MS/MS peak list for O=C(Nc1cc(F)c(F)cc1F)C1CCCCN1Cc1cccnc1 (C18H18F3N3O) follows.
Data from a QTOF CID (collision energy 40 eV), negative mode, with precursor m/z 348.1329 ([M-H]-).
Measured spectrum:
78.035, 25 <C5H4N->; 92.052, 999; 99.005, 41; 106.011, 54; 127.000, 324; 143.019, 280; 146.023, 433 <C6H3F3N->; 153.025, 62; 208.044, 60; 235.068, 143 <C12H9F2N2O->; 235.073, 37; 236.077, 25 <C12H10F2N2O->; 328.128, 285 <C18H16F2N3O->
Collision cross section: 180.6
